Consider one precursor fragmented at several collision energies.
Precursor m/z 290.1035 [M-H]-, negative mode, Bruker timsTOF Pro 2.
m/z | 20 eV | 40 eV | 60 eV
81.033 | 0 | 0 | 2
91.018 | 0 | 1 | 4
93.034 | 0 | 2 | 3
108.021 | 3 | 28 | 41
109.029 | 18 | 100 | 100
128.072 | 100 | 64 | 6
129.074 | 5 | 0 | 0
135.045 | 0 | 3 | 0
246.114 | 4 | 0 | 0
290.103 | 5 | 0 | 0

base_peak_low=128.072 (C6H10NO2-); base_peak_high=109.029 (C6H5O2-)
1. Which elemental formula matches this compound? C15H17NO5
2. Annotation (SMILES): O=C(O)C1CCCCN1C(=O)C1COc2ccccc2O1
